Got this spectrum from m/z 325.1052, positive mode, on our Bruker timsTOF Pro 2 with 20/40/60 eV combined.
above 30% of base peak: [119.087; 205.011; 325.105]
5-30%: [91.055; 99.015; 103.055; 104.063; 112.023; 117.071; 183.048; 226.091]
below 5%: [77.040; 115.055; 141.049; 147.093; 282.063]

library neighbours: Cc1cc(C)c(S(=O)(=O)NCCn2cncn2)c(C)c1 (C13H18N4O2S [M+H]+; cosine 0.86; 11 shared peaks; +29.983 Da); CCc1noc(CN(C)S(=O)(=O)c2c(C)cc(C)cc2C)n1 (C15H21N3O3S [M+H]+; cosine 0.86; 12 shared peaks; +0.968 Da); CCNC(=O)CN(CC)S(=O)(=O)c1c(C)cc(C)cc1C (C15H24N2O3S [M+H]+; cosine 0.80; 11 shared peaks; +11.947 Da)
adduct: [M+H]+
candidate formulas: C15H20N2O2S2 (+4.0 ppm), C13H9FN10 (-5.1 ppm), C20H20S2 (-8.4 ppm); 73 CHNOPSFCl formulas within 10 ppm
formula: C15H20N2O2S2
smiles: Cc1cc(C)c(S(=O)(=O)N(C)CCc2nccs2)c(C)c1
